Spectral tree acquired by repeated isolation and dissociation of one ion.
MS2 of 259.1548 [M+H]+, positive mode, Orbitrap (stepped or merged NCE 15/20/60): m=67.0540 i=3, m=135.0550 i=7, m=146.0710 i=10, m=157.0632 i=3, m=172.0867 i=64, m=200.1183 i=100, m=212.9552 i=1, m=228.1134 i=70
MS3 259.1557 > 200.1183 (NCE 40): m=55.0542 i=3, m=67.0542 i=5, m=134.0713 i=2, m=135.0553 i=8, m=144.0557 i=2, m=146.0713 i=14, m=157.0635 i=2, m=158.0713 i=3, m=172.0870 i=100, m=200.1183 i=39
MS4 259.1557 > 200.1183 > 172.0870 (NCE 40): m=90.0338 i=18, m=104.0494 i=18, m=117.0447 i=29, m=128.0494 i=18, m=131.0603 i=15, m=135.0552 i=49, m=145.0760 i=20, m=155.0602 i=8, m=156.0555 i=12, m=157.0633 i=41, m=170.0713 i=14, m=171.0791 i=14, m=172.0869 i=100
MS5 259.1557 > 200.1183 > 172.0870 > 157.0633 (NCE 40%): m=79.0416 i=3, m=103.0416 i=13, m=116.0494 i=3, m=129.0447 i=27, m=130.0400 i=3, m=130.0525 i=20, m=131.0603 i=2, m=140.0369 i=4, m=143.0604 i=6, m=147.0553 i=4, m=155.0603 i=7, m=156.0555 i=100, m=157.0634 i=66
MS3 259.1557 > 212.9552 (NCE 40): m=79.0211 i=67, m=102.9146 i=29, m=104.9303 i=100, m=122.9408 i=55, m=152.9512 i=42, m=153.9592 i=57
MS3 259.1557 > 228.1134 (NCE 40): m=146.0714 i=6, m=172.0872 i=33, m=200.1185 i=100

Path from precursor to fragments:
C14H19N4O+ -(C2H5NO)-> C12H14N3+ -(C2H4)-> C10H10N3+ -(CH3)-> C9H7N3+
C14H19N4O+ -(CH5N)-> C13H14N3O+
formula: C14H18N4O
smiles: CNC(=O)C1CCCCN1c1ccc(C#N)c(C)n1
